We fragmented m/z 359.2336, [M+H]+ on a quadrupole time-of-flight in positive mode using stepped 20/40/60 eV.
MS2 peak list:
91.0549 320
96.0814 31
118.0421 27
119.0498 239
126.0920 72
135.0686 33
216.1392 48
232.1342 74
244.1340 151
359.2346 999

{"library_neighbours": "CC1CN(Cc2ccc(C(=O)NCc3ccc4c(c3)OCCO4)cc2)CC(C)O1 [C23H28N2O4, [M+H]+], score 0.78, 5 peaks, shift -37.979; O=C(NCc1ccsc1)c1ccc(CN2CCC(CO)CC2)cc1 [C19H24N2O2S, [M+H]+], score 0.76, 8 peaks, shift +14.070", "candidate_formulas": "C21H30N2O3 (+1.9 ppm), C18H34ClF3O (+3.6 ppm), C18H34N2O3S (-7.5 ppm); 29 CHNOPSFCl formulas within 10 ppm", "formula": "C21H30N2O3", "smiles": "O=C(c1ccc(CN2CCC(CO)CC2)cc1)N1CCCC2COCC21", "name": "[1-({4-[(4aR,7aS)-octahydrofuro[3,4-b]pyridine-1-carbonyl]phenyl}methyl)piperidin-4-yl]methanol"}
